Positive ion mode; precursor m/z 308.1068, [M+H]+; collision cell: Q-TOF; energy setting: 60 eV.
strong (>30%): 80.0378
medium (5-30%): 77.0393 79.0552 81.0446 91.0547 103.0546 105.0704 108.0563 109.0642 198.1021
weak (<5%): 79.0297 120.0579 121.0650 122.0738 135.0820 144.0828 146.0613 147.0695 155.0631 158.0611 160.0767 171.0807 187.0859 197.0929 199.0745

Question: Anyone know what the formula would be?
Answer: C14H17N3O3S
Question: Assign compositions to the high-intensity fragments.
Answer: 108.0563 C5H6N3+; 91.0547 C7H7+; 80.0378 C4H4N2+
Question: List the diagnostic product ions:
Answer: 77.0393 = phenyl
Question: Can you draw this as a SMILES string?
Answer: COc1cc(C)cc(C)c1S(=O)(=O)N(C)c1cnccn1
